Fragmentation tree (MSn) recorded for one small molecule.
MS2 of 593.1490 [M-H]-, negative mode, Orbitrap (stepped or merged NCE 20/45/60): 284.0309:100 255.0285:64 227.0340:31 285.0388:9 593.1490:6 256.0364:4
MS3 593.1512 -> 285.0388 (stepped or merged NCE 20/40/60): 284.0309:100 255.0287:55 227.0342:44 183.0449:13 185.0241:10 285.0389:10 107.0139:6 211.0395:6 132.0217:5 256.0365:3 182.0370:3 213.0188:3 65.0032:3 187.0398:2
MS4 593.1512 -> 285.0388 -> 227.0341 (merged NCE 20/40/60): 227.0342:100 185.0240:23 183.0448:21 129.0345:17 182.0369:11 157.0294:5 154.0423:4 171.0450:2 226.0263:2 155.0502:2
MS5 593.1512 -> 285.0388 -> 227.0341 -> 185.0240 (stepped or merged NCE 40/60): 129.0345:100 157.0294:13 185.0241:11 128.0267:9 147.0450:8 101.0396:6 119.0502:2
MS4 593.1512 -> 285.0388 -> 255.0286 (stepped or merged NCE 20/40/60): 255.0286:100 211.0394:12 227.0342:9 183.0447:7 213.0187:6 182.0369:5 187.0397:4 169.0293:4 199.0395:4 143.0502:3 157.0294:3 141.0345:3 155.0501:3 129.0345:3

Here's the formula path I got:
C27H29O15- -(C12H20O9)-> C15H9O6- -(C2H2O2)-> C13H7O4- -(C2H2O)-> C11H5O3-
C27H29O15- -(C12H20O9)-> C15H9O6- -(CH2O)-> C14H7O5-
Molecular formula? C27H30O15
State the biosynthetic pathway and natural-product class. Shikimates and Phenylpropanoids / Flavonoids
Elucidated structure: CC1OC(OC2C(Oc3cc(O)c4c(=O)c(O)c(-c5ccc(O)cc5)oc4c3)OC(CO)C(O)C2O)C(O)C(O)C1O
Common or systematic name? kaempferol-7-O-hexosyl(1-2)deoxyhexoside
